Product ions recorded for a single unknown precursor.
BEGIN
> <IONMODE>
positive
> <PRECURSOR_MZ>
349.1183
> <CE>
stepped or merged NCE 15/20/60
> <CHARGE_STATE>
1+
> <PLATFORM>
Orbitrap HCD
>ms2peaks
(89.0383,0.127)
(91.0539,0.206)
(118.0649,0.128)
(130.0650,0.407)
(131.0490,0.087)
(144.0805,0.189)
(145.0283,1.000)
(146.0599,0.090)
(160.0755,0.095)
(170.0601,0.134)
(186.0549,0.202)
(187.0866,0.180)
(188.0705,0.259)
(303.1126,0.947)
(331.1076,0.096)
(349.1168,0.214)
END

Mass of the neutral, [M+H]+ basis: 349.1183 - 1.0073 = 348.1110 Da
There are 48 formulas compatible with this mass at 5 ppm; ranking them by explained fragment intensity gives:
C20H16N2O4 0.0 ppm, 100%
C10H14F2N8O4 +1.2 ppm, 100%
C13H16N8O2S -1.9 ppm, 100%
Tied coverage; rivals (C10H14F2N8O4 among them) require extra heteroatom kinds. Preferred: C20H16N2O4, 0.0 ppm, RDBE 14.
Key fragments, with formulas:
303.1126 C19H15N2O2+, loss of formic acid (or H2O + CO) (CH2O2)
188.0705 C11H10NO2+, loss of C9H7NO2
145.0283 C9H5O2+, loss of C11H12N2O2
130.0650 C9H8N+, loss of C11H9NO4; indolylmethyl (quinolinium)
91.0539 C7H7+, loss of C13H10N2O4
Fragment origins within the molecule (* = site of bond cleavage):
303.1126 *C(Cc1c[nH]c2ccccc12)NC(=O)c1cc2ccccc2o1
188.0705 *C(Cc1c[nH]c2ccccc12)C(=O)O
145.0283 *C(=O)c1cc2ccccc2o1
130.0650 *Cc1c[nH]c2ccccc12
What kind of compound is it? Organic acids and derivatives > Carboxylic acids and derivatives > Amino acids, peptides, and analogues
The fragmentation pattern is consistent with O=C(NC(Cc1c[nH]c2ccccc12)C(=O)O)c1cc2ccccc2o1, formula C20H16N2O4.
